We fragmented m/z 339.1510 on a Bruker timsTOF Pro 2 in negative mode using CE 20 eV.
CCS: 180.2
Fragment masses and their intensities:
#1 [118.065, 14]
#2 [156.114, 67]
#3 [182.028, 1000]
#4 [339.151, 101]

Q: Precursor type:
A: [M-H]-
Q: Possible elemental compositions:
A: C12H22F6N2O2 (-0.8 ppm), C15H24N4O3S (+4.0 ppm), C14H27Cl2FN4 (-4.1 ppm), C18H26FO3P (-6.1 ppm), C16H17FN8 (+6.6 ppm); 44 CHNOPSFCl formulas within 10 ppm
Q: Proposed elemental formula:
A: C15H24N4O3S
Q: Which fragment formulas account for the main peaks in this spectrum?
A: 182.028 C8H8NO2S-, 156.114 C7H14N3O-
Q: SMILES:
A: CN1CCCC(NC(=O)NCCc2ccc(S(N)(=O)=O)cc2)C1
Q: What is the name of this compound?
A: 3-(1-methylpiperidin-3-yl)-1-[2-(4-sulfamoylphenyl)ethyl]urea
